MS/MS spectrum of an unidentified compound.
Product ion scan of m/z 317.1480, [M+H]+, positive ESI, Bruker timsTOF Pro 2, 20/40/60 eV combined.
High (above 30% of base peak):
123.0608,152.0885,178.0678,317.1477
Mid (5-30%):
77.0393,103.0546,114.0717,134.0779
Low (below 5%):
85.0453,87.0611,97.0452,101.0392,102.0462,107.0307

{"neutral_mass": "316.1399", "precursor_ion": "C15H20F3N2O2+", "fragments": "178.0678 C7H10F2NO2+; 152.0885 C6H12F2NO+; 134.0779 C6H10F2N+; 123.0608 C8H8F+; 114.0717 C6H9FN+", "formula": "C15H19F3N2O2", "rdbe": "6", "groups": "alcohol; urea; benzene ring; piperidine; aryl fluoride", "smiles": "Cc1cc(CNC(=O)N2CCC(O)(C(F)F)CC2)ccc1F", "name": "4-(difluoromethyl)-N-[(4-fluoro-3-methylphenyl)methyl]-4-hydroxypiperidine-1-carboxamide"}
